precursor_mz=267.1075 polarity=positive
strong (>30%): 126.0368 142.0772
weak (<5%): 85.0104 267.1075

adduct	[M+H]+
formula	C12H15FN4S
fragments	142.0772 C6H9FN3+, 126.0368 C6H8NS+
smiles	CCc1ncnc(NCc2sc(C)nc2C)c1F
instrument	Orbitrap ID-X
collision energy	NCE 30
